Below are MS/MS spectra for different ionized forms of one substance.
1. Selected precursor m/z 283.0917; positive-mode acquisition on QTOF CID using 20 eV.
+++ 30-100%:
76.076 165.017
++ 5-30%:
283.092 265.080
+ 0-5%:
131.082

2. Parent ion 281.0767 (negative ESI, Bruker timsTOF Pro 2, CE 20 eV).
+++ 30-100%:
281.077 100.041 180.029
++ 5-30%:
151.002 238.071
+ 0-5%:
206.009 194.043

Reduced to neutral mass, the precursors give 282.0844 from 283.0917 as [M+H]+, 282.0840 from 281.0767 as [M-H]-.
1. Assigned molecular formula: C13H15FN2O2S
2. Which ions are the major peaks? from the [M+H]+ precursor, 265.080 C13H14FN2OS+, 165.017 C9H6FS+, 76.076 C3H10NO+
3. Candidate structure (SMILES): c1c(F)ccc2sc(CNC(=O)NCC(C)O)cc12
